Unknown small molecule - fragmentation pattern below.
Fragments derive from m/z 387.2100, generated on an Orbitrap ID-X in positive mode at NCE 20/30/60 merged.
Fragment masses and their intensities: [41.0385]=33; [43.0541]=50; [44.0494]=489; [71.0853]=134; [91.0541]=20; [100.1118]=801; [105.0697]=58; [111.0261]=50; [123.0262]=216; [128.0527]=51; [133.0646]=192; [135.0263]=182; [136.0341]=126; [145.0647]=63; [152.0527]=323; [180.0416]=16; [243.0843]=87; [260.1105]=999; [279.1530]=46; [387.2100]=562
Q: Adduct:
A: [M+H]+
Q: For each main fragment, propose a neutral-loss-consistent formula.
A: 260.1105 C15H18NOS+; 100.1118 C6H14N+; 44.0494 C2H6N+
Q: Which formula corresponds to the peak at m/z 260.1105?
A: C15H18NOS+
Q: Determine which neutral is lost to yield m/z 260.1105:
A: C7H13NO
Q: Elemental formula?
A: C22H30N2O2S
Q: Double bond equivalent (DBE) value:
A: 9
Q: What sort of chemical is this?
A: Amino acids, peptides, and analogues
Q: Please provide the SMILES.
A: CCC(C)CNCC(=O)N1CCc2sccc2C1COc1cccc(C)c1
Q: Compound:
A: RU-SKI 43
